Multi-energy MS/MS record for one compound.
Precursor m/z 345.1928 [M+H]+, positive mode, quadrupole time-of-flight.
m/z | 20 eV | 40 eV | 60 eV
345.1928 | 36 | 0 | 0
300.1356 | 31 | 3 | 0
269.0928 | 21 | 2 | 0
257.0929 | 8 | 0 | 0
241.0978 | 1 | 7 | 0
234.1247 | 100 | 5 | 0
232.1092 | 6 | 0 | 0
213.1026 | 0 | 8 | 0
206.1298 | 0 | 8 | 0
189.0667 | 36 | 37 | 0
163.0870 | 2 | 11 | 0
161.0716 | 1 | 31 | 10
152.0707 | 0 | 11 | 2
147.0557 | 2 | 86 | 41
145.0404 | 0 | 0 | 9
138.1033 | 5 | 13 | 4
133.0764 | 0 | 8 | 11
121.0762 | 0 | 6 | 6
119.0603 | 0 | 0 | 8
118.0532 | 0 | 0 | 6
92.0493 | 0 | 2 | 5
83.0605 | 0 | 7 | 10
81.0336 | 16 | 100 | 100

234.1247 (C12H16N3O2+) is most intense at low collision energy but is overtaken by 81.0336 (C5H5O+) at high collision energy.
Proposed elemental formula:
C18H24N4O3
Q: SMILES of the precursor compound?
c1ccoc1CN(C)C(=O)C1CCC(=O)N(CC)C1c1ccnn1C
